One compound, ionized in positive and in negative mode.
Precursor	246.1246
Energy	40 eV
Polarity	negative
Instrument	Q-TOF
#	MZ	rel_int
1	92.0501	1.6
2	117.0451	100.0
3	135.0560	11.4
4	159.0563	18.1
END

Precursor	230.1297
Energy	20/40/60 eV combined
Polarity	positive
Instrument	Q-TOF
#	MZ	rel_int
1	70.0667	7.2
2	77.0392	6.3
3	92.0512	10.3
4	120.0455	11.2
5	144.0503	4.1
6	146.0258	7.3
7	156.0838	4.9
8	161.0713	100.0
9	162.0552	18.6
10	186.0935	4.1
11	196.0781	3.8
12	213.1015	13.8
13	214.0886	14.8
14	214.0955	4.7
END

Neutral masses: 247.1319 from 246.1246 as [M-H]-, 247.1330 from 230.1297 as [M+H-H2O]+.
1. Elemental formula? C13H17N3O2
2. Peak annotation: from the [M+H-H2O]+ precursor, 213.1015 C13H13N2O+; 161.0713 C9H9N2O+; 120.0455 C7H6NO+; 92.0512 C6H6N+; 70.0667 C4H8N+
3. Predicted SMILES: NC(=O)c1ccccc1NC(=O)CC1(N)CCC1
4. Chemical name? 2-[2-(1-aminocyclobutyl)acetamido]benzamide
